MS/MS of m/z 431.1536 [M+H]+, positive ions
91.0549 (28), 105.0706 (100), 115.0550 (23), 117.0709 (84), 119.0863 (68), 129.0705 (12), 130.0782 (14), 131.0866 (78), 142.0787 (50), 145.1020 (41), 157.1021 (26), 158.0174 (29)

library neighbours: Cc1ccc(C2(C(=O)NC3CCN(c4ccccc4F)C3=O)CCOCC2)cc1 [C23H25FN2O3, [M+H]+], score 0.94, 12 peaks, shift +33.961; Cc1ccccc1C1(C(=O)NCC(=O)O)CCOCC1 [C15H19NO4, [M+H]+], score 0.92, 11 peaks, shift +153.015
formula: C23H24ClFN2O3
fragments: 158.0174 C7H6ClFN+, 130.0782 C10H10+
rdbe: 12
smiles: Cc1ccccc1C1(C(=O)NC2CCN(c3ccc(Cl)c(F)c3)C2=O)CCOCC1
name: N-[1-(4-chloro-3-fluorophenyl)-2-oxopyrrolidin-3-yl]-4-(2-methylphenyl)oxane-4-carboxamide
instrument: Bruker timsTOF Pro 2
collision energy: 60 eV
ccs: 203.6
